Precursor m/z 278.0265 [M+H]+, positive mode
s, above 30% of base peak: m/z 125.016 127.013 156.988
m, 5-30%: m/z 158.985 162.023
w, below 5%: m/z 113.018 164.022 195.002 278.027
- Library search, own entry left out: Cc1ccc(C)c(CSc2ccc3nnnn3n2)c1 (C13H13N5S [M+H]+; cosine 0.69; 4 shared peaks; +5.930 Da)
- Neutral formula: C11H8ClN5S
- Interpreted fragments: 156.988 C7H6ClS+, 125.016 C7H6Cl+
- Loss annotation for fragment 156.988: C4H3N5
- Structurally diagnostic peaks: 125.016 = chlorobenzyl
- Structure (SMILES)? Clc1ccc(CSc2ccc3nnnn3n2)cc1
- Which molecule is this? 6-{[(4-chlorophenyl)methyl]sulfanyl}-[1,2,3,4]tetrazolo[1,5-b]pyridazine
- Instrument: Bruker timsTOF Pro 2
- Energy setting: 20 eV
- CCS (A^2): 165.3
